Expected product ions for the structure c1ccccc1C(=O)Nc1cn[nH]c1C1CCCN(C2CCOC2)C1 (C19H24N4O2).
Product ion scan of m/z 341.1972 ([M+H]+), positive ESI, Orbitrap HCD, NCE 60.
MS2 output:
BEGIN PEAKS
70.0647(5) C4H8N+
71.0488(6) C4H7O+
72.0804(5) C4H10N+
77.0382(4) C6H5+
84.0804(7) C5H10N+
95.0487(14) C6H7O+
105.0331(100) C7H5O+
105.0693(3) C8H9+
112.0753(4) C6H10NO+
133.0757(3) C8H9N2+
140.1065(7) C8H14NO+
192.1124(3) C10H14N3O+
END PEAKS
